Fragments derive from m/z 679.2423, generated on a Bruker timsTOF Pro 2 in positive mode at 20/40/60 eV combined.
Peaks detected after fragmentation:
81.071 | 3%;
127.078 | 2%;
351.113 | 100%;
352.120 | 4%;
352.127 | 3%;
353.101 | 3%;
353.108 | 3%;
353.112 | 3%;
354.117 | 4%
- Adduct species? [2M+Na]+
- Which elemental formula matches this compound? C15H21FN2O3S
- Precursor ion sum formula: C30H42F2N4NaO6S2+
- Compound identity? 7-fluoro-1-methyl-2-[(2-methylmorpholin-4-yl)sulfonyl]-1,2,3,4-tetrahydroisoquinoline
- Structure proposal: CC1CN(S(=O)(=O)N2CCc3ccc(F)cc3C2C)CCO1
